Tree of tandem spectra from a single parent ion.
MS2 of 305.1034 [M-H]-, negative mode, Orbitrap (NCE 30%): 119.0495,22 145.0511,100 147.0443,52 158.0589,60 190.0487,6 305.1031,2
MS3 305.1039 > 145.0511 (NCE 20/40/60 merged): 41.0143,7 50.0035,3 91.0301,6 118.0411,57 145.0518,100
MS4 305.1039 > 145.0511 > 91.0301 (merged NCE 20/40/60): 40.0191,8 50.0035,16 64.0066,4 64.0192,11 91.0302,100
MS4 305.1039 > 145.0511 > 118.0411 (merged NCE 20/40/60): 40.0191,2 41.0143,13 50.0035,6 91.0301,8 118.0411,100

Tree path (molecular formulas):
C17H13N4O2- -(C10H8O2)-> C7H5N4- -(C2H2N2)-> C5H3N2-
C17H13N4O2- -(C10H8O2)-> C7H5N4- -(CHN)-> C6H4N3-
Q: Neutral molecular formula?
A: C17H14N4O2
Q: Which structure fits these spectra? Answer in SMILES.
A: c1coc(C(CNc2ncnc3cnccc23)c2ccco2)c1
Q: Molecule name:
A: N-[2,2-Bis(furan-2-yl)ethyl]pyrido[3,4-d]pyrimidin-4-amine
